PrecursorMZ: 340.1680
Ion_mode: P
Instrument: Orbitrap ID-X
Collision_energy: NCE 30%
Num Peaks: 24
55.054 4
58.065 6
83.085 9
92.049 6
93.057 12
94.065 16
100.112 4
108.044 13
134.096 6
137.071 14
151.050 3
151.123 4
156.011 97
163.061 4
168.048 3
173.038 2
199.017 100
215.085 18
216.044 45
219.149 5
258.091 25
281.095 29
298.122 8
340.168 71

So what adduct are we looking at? [M+H]+. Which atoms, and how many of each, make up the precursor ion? C16H26N3O3S+. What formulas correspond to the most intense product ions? 216.044 C7H10N3O3S+; 199.017 C7H7N2O3S+; 156.011 C6H6NO2S+. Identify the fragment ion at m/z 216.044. C7H10N3O3S+. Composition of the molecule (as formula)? C16H25N3O3S. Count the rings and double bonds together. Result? 6. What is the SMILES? CC(C)NS(=O)(=O)c1ccc(NC(=O)NC2CCCCC2)cc1.
